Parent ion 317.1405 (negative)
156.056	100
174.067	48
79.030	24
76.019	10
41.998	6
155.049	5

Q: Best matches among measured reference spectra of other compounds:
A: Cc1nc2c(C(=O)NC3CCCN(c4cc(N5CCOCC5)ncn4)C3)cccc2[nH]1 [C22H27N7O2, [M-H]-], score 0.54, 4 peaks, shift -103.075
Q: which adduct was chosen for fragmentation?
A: [M-H]-
Q: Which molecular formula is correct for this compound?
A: C19H18N4O
Q: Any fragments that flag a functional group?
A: 41.998 = cyanate
Q: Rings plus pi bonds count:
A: 13
Q: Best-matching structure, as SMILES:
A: Cc1ccc(CNC(=O)c2ccc(-c3cncnc3)nc2)cc1C
Q: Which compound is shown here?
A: N-[(3,4-DIMETHYLPHENYL)METHYL]-6-(PYRIMIDIN-5-YL)PYRIDINE-3-CARBOXAMIDE
Q: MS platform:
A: Orbitrap ID-X
Q: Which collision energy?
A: 60% (normalized)
